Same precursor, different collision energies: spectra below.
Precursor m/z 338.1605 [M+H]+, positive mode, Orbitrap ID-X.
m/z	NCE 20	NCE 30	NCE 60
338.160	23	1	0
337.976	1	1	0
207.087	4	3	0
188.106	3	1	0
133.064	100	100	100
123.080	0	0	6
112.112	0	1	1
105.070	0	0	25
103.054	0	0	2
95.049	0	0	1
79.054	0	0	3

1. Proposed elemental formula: C18H19N5O2
2. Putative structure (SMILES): c1(C)cc(C)ccc1C(=O)N1CC(Oc2cc(C)nc3ncnn23)C1
